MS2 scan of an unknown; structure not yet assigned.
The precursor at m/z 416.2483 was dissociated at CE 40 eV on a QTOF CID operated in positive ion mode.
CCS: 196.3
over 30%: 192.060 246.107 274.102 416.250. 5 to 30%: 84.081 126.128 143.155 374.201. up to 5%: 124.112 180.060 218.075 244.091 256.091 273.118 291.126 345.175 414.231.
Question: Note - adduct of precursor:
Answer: [M+H]+
Question: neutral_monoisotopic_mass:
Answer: 415.2406
Question: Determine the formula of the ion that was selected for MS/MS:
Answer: C22H34N5OS+
Question: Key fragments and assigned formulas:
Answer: 374.201 C19H28N5OS+; 274.102 C14H16N3OS+; 246.107 C13H16N3S+; 244.091 C13H14N3S+; 192.060 C9H10N3S+; 143.155 C8H19N2+; 126.128 C8H16N+; 84.081 C5H10N+
Question: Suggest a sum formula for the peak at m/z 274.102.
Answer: C14H16N3OS+
Question: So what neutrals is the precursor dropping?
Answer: C3H6 (propene) to 374.201
Question: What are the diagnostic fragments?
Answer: 84.081 = tetrahydropyridinium (piperidine type)
Question: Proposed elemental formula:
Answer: C22H33N5OS
Question: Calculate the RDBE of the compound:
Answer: 9
Question: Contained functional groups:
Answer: amide, tertiary amine, aniline nitrogen, piperidine, pyrrolidine, thiophene, pyrimidine
Question: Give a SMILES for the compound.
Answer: CC1CN(C(C)C)CC1NC(=O)C1CCN(c2ncnc3sc(C)c(C)c23)CC1
